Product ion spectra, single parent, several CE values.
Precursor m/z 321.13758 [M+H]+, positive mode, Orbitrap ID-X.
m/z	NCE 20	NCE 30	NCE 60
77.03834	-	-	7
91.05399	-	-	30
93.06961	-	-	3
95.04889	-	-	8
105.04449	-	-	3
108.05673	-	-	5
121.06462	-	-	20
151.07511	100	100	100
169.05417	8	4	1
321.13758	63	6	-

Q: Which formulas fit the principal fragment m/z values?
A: 151.07511 C9H11O2+, 121.06462 C8H9O+, 91.05399 C7H7+
Q: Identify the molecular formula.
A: C15H20N4O2S
Q: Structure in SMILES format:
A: COc1cc(CN2CCN(c3cnsn3)CC2)cc(OC)c1
